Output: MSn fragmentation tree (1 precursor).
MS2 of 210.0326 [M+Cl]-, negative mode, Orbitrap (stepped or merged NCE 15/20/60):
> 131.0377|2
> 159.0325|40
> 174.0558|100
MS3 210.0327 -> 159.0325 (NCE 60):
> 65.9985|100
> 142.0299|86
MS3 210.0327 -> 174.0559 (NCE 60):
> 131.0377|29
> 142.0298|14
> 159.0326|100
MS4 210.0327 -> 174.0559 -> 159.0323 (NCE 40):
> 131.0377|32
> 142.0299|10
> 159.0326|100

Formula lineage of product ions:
C10H9ClNO2- -(CH4Cl)-> C9H5NO2-
C10H9ClNO2- -(ClH)-> C10H8NO2- -(CH3)-> C9H5NO2-
{"formula": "C10H9NO2", "class": "Isoquinolones and derivatives", "name": "4-methoxy-2h-isoquinolin-1-one", "smiles": "COc1c[nH]c(=O)c2ccccc12"}
